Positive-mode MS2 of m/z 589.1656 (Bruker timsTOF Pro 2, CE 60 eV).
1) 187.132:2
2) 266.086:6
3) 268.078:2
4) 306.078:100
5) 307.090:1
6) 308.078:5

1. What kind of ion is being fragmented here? [2M+Na]+
2. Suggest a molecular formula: C13H17NO4S
3. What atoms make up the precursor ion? C26H34N2NaO8S2+
